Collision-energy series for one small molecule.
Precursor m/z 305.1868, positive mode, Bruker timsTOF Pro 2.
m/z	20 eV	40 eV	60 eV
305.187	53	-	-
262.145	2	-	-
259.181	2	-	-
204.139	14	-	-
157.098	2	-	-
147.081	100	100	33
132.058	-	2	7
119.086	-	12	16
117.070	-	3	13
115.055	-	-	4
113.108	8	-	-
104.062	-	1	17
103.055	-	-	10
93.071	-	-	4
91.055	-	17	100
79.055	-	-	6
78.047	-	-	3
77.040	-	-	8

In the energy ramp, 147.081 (C10H11O+) starts as the base peak and 91.055 (C7H7+) ends as it.
Q: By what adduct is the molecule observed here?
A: [M+H]+
Q: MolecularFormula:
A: C17H24N2O3
Q: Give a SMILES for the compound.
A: CC(C)c1ccc(C(=O)N2CCCN(CC(=O)O)CC2)cc1
